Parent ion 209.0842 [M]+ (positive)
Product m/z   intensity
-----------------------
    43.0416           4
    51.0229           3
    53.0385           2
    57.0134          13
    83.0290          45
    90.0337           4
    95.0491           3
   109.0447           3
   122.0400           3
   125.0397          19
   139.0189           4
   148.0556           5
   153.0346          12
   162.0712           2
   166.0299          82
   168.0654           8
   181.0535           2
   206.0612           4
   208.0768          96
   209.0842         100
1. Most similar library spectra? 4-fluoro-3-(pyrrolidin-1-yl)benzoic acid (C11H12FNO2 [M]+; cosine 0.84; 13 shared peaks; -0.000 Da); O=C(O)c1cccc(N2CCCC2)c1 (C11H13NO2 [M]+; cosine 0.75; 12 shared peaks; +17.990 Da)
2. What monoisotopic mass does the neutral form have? 209.0852
3. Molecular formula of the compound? C11H12FNO2
4. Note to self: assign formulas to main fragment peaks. 208.0768 C11H11FNO2+, 166.0299 C8H5FNO2+, 153.0346 C8H6FO2+, 148.0556 C9H7FN+, 125.0397 C7H6FO+
5. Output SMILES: c1(N2CCCC2)ccc(C(=O)O)cc1F
6. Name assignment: 3-fluoro-4-pyrrolidinobenzoic acid
7. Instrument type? Orbitrap ID-X, MSn scans merged into one pseudo-MS2
8. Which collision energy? stepped or merged NCE 20/40/60
